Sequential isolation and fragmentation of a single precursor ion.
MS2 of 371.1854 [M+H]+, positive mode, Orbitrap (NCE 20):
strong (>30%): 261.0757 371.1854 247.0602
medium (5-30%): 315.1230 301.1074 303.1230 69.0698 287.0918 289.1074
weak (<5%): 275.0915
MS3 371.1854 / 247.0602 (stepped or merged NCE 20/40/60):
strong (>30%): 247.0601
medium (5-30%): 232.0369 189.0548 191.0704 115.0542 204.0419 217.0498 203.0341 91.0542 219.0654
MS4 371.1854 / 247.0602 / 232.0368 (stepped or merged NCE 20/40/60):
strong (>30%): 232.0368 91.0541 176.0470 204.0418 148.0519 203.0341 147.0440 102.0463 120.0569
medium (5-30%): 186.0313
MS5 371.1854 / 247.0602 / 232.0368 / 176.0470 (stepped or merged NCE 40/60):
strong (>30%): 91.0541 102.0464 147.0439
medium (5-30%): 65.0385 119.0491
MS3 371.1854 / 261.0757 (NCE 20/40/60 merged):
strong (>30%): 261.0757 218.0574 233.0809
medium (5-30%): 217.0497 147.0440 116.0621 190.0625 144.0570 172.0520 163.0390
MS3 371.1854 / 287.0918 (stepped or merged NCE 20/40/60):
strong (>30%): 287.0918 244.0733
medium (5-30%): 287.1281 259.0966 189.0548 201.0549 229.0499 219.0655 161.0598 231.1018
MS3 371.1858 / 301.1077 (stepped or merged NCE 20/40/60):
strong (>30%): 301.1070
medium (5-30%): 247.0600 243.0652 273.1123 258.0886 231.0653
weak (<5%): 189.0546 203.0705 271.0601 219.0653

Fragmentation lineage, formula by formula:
C22H27O5+, minus C9H16 gives C13H11O5+, minus CH3 gives C12H8O5+, minus C2O2 gives C10H8O3+
C22H27O5+, minus C8H14 gives C14H13O5+
C22H27O5+, minus C6H12 gives C16H15O5+
C22H27O5+, minus C5H10 gives C17H17O5+
Question: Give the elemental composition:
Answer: C22H26O5
Question: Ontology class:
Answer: Organoheterocyclic compounds / Naphthofurans
Question: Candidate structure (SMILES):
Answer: CC1Oc2c3c(cc(O)c2C1(C)CCC=C(C)C)C(=O)C(OC)=C(C)C3=O
Question: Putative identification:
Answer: Furaquinocin C
